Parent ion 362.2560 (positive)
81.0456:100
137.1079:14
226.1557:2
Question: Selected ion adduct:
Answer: [M+H]+
Question: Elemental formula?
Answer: C19H31N5O2
Question: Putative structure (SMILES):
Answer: C(=O)(C1CCCCC(=O)N1)N1CCN(Cc2cnn(C(C)(C)C)c2)CC1
Question: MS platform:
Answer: Bruker timsTOF Pro 2
Question: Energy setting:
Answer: 40 eV
Question: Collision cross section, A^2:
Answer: 182.3
